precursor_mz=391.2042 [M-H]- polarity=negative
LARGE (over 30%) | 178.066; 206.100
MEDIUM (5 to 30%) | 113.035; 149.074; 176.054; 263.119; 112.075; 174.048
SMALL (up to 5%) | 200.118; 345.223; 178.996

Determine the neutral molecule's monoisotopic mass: 392.2111. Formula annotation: C21H29FN2O4. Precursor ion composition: C21H28FN2O4-. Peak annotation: 263.119 C17H15N2O-; 206.100 C12H13FNO-; 200.118 C9H16N2O3-; 112.075 C6H10NO-. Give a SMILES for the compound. CC(C)C(O)C(=O)NCC1(O)CCN(C(=O)C2(c3ccc(F)cc3)CCC2)C1. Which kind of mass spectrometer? Bruker timsTOF Pro 2. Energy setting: 60 eV. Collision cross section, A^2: 199.2.
